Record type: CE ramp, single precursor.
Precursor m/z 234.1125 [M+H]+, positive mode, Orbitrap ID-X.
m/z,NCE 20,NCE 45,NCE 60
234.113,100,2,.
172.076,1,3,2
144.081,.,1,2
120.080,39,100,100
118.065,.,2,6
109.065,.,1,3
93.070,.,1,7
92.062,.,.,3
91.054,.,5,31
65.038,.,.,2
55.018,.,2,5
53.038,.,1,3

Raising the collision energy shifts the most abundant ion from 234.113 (C13H16NO3+) to 120.080 (C8H10N+).
fragments: 120.080 C8H10N+; 91.054 C7H7+
formula: C13H15NO3
smiles: Cc1ccccc1N1CC(C(=O)O)CCC1=O
